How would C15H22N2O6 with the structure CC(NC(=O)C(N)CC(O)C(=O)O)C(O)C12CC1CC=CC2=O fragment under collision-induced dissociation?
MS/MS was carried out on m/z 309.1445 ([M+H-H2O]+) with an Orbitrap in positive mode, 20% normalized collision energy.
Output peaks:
147.0805 (999, C10H11O+), 164.1072 (458, C10H14NO+), 121.0648 (247, C8H9O+), 309.1450 (225, C15H21N2O5+), 291.1344 (131, C15H19N2O4+), 228.1023 (124, C14H14NO2+), 146.0965 (119, C10H12N+), 246.1127 (88, C14H16NO3+), 145.0621 (31), 119.0856 (30, C9H11+), 44.0495 (27, C2H6N+), 146.0448 (23, C5H8NO4+)
